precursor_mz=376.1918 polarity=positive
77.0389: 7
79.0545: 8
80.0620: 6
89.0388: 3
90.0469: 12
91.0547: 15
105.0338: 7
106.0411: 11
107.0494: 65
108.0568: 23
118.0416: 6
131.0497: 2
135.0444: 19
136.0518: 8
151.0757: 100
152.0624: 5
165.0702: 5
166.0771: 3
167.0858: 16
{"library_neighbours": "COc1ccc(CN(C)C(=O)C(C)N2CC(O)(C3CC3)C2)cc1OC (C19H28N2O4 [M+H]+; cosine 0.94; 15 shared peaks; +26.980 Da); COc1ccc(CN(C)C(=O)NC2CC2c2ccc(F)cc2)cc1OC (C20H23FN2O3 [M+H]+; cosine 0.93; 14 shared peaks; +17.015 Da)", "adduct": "[M+H]+", "neutral_mass": "375.1834", "candidate_formulas": "C21H26FNO4 (-0.2 ppm), C24H25NO3 (+2.9 ppm), C14H23F2N7O3 (+3.9 ppm), C15H31ClFNO6 (+5.7 ppm), C16H24F3N5O2 (-9.8 ppm); 61 CHNOPSFCl formulas within 10 ppm", "formula": "C24H25NO3", "precursor_ion": "C24H26NO3+", "fragments": "167.0858 C13H11+; 151.0757 C9H11O2+; 135.0444 C8H7O2+; 108.0568 C7H8O+; 107.0494 C7H7O+; 106.0411 C7H6O+; 91.0547 C7H7+; 90.0469 C7H6+", "rdbe": "13", "smiles": "COc1ccc(CNC(=O)CC(c2ccccc2)c2ccccc2)cc1OC", "instrument": "Bruker timsTOF Pro 2", "collision_energy": "60 eV", "ccs": "197.3"}
